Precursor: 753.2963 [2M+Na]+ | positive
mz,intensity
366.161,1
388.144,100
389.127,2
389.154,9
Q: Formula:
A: C21H20FN3O2
Q: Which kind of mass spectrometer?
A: Bruker timsTOF Pro 2
Q: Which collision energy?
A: stepped 20/40/60 eV
Q: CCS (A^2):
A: 275.5
